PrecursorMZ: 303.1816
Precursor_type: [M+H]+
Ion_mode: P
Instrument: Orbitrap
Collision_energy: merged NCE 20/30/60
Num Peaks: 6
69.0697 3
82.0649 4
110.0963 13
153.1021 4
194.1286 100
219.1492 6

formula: C16H22N4O2
smiles: Cc1nc(CN2CCC(COc3ccncc3C)CC2)no1
